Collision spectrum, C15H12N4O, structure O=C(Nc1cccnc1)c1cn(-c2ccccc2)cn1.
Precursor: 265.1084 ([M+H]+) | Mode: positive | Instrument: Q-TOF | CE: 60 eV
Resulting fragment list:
strong (>30%): 91.0547 104.0501 116.0499 121.0402 171.0560
medium (5-30%): 77.0394 78.0342 89.0389 117.0578 118.0654 143.0613 145.0769
Collision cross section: 165.8
